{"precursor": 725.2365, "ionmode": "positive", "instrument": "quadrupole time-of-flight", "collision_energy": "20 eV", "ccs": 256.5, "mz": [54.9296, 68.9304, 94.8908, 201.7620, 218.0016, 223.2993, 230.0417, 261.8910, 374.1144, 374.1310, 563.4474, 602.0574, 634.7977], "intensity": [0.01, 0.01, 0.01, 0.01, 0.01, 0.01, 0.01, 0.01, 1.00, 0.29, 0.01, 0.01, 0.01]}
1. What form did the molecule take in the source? [2M+Na]+
2. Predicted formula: C14H20F3N3O2S
